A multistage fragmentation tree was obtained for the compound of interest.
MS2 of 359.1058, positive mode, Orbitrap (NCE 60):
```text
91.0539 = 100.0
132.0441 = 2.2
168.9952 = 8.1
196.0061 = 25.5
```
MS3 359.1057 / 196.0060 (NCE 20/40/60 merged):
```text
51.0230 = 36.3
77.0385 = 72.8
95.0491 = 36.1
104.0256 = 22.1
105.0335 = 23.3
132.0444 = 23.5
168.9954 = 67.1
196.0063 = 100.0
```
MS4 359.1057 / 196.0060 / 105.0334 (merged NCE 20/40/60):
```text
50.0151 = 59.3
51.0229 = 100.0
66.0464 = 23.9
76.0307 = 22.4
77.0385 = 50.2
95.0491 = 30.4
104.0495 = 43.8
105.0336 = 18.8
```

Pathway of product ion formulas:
C18H19N2O4S+, minus C10H13NO gives C8H6NO3S+, minus CHNO2S gives C7H5O+
Question: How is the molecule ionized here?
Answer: [M+H]+
Question: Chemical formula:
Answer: C18H18N2O4S
Question: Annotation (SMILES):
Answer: CC(Cc1ccccc1)NC(=O)CN1C(=O)c2ccccc2S1(=O)=O
